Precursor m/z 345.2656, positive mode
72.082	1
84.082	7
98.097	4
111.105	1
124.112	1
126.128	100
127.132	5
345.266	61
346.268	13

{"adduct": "[M+H]+", "candidate_formulas": "C20H32N4O (+2.1 ppm), C10H30F2N10O (+3.2 ppm), C15H32F4N4 (+5.8 ppm); 11 CHNOPSFCl formulas within 10 ppm", "formula": "C20H32N4O", "diagnostic_ions": "84.082 = tetrahydropyridinium (piperidine type)", "groups": "amide, tertiary amine, pyridine, piperidine, piperazine", "smiles": "CCCN1CCC(N2CCN(C(=O)CCc3cccnc3)CC2)CC1", "name": "1-[4-(1-propylpiperidin-4-yl)piperazin-1-yl]-3-(pyridin-3-yl)propan-1-one", "instrument": "Bruker timsTOF Pro 2", "collision_energy": "20/40/60 eV combined", "ccs": "177.6"}
